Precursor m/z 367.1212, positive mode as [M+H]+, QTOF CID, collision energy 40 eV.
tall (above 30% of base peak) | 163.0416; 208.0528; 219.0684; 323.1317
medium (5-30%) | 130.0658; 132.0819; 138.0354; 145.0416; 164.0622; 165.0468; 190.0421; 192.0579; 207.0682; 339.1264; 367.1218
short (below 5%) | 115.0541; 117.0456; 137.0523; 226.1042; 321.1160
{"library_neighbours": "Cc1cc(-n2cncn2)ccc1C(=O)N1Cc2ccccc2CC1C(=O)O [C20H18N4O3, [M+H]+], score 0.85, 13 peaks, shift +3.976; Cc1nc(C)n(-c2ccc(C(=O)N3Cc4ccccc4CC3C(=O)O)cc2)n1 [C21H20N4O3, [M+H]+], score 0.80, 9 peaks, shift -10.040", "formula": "C19H15FN4O3", "fragments": "339.1264 C18H16FN4O2+, 323.1317 C18H16FN4O+, 219.0684 C10H8FN4O+, 192.0579 C9H7FN3O+, 190.0421 C9H5FN3O+", "smiles": "O=C(O)C1Cc2ccccc2CN1C(=O)c1ccc(-n2cncn2)c(F)c1", "name": "2-[3-fluoro-4-(1H-1,2,4-triazol-1-yl)benzoyl]-1,2,3,4-tetrahydroisoquinoline-3-carboxylic acid"}
